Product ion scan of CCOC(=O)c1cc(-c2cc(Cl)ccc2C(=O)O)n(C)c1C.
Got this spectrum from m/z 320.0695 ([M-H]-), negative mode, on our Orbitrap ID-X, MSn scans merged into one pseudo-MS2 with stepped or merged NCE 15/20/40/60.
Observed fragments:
strong at m/z 276.0776, 320.0673.
medium at m/z 167.0733, 168.0811, 189.0342, 217.0290, 240.1018, 261.0547.
